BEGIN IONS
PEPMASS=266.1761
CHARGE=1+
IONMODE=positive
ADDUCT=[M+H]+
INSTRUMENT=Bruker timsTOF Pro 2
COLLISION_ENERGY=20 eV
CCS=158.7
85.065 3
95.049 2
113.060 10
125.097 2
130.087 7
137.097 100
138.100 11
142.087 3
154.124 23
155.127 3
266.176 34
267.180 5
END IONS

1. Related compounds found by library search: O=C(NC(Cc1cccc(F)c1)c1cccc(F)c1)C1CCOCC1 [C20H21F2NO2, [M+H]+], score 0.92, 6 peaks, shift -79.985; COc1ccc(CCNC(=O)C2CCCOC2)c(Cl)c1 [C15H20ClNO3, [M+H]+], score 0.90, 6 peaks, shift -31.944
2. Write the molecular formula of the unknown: C15H23NO3
3. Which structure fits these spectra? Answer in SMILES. O=C(C1CCCOC1)N1CC2(CCCO2)C1C1CC1
